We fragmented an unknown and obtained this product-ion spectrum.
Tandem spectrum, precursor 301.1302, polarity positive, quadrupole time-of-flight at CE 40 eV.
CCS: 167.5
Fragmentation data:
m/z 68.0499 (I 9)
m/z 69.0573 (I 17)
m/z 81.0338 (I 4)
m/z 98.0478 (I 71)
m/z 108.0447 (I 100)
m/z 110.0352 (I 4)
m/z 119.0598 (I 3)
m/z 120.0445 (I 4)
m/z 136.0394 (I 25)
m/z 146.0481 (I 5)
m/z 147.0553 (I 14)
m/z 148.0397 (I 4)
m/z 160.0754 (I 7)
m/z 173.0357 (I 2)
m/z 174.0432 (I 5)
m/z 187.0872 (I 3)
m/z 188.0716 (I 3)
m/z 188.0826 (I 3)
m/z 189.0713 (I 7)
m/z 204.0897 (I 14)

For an [M+H]+ ion, the uncharged species has mass 301.1302 - 1.0073 = 300.1229 Da.
Even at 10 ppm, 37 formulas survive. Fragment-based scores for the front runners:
C12H17FN4O4 -1.5 ppm, 93%
C15H16N4O3 +2.3 ppm, 97%
C10H17ClN8O +5.1 ppm, 96%
C9H17N8O2P +5.7 ppm, 96%
Tie-break: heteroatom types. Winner C15H16N4O3 (+2.3 ppm, RDBE 10); runner-up C10H17ClN8O needs more element kinds.
Given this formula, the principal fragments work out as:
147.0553 C8H7N2O+, loss of C7H10N2O2
136.0394 C7H6NO2+, loss of C8H11N3O
108.0447 C6H6NO+, loss of C9H11N3O2
98.0478 C4H6N2O+, loss of C11H11N2O2
69.0573 C4H7N+, loss of C11H10N3O3
Fragment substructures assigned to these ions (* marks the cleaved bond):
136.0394 *Oc1ccc(NC(*)=O)cc1
108.0447 *Nc1ccc(O*)cc1
98.0478 *Cc1nnc(C)o1
69.0573 *C(C)(C)C#N
Best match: 2-cyano-2,2-dimethyl-N-{4-[(5-methyl-1,3,4-oxadiazol-2-yl)methoxy]phenyl}acetamide (C15H16N4O3), SMILES o1c(C)nnc1COc1ccc(NC(=O)C(C)(C)C#N)cc1
